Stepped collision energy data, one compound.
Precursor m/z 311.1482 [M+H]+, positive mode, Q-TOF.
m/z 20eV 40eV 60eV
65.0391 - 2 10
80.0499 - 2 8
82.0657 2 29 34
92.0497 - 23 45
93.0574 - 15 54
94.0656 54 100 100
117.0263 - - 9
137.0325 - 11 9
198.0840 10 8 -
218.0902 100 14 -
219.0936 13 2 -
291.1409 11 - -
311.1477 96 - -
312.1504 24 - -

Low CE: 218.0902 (C9H11F3N3+) most intense. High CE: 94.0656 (C6H8N+) most intense.
1. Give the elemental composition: C15H17F3N4
2. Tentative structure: [nH]1cc(C(F)(F)F)nc1C1CCN(Cc2cccnc2)CC1
3. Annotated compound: 3-({4-[4-(trifluoromethyl)-1H-imidazol-2-yl]piperidin-1-yl}methyl)pyridine
